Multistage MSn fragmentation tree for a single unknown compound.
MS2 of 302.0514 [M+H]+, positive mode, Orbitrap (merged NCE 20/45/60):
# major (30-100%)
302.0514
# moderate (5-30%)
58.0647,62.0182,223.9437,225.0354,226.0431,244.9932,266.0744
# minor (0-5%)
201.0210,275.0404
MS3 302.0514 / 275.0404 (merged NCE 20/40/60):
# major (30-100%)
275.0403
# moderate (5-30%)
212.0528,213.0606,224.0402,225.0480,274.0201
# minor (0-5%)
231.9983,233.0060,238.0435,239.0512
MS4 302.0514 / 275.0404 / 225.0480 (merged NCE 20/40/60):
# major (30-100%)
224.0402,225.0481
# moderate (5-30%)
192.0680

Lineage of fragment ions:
C15H13ClN3S+, minus CHN gives C14H12ClN2S+, minus CH3Cl gives C13H9N2S+
FORMULA	C15H12ClN3S
SMILES	Clc1ccccc1-c1csc2ncnc(NC3CC3)c12
